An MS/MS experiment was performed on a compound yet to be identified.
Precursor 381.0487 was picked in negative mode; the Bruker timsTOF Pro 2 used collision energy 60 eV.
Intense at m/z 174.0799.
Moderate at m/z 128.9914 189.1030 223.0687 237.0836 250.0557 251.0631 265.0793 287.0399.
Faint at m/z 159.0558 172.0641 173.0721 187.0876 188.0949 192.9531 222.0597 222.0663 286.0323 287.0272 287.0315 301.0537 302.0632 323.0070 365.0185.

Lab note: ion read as [M-H]-, so M = 381.0487 + 1.0073 = 382.0560 Da.
Mass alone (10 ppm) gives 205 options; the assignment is C17H16ClFN2O3S, error +1.5 ppm, RDBE 10.
Explained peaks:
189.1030 C11H13N2O-, loss of C6H2ClFO2S
188.0949 C11H12N2O-, loss of C6H3ClFO2S
174.0799 C10H10N2O-, loss of C7H5ClFO2S
172.0641 C10H8N2O-, loss of C7H7ClFO2S
128.9914 C6H3ClF-, loss of C11H12N2O3S
Product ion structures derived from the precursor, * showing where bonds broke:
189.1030 *Nc1ccc2c(c1)C(C)CC(=O)N2C
188.0949 *Nc1ccc2c(c1)C(C)CC(=O)N2C
128.9914 *c1cc(F)ccc1Cl
Structure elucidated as CC1CC(=O)N(C)c2ccc(NS(=O)(=O)c3cc(F)ccc3Cl)cc21; its formula is C17H16ClFN2O3S.
